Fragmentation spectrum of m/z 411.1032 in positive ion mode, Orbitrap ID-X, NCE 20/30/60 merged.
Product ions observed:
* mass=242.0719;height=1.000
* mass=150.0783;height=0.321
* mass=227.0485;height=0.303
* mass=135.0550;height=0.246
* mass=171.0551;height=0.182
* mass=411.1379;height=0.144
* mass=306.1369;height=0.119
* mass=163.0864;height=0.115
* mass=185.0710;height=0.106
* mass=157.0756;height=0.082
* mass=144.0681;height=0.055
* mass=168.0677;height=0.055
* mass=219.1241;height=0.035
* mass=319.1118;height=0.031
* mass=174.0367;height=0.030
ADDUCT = [M+H]+
CANDIDATE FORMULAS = C18H22N2O5S2 (-2.7 ppm), C13H25F2O8PS (-4.0 ppm), C15H23O11P (-4.6 ppm), C11H28ClN4O4PS2 (-4.6 ppm); 118 CHNOPSFCl formulas within 5 ppm
FORMULA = C18H22N2O5S2
SMILES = COc1ccc(N2CCCS2(=O)=O)cc1NS(=O)(=O)c1ccc(C)cc1C
